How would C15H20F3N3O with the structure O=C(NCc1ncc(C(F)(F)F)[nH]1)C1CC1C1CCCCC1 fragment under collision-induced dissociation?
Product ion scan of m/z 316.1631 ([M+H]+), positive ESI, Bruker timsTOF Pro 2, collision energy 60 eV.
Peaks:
65.040;3.6,67.055;11.7 <C5H7+>,77.039;17.3,79.055;33.8 <C6H7+>,81.070;20.9 <C6H9+>,83.050;3.0 <C5H7O+>,91.055;100.0 <C7H7+>,93.070;2.3 <C7H9+>,102.015;2.9 <C4H2F2N+>,103.055;3.3 <C8H7+>
105.070;41.3 <C8H9+>,107.086;4.6,129.027;2.3,131.086;2.4 <C10H11+>,133.101;2.2 <C10H13+>,149.033;14.0 <C5H4F3N2+>
